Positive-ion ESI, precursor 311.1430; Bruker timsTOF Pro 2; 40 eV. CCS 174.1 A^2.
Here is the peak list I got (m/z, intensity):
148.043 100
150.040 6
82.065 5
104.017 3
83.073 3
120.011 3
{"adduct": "[M+H]+", "formula": "C15H22N2O3S", "groups": "amide; sulfone; tertiary amine; benzene ring", "name": "2-(1,1-dioxo-1lambda6-thiomorpholin-4-yl)-N-[2-(3-methylphenyl)ethyl]acetamide", "smiles": "Cc1cccc(CCNC(=O)CN2CCS(=O)(=O)CC2)c1"}
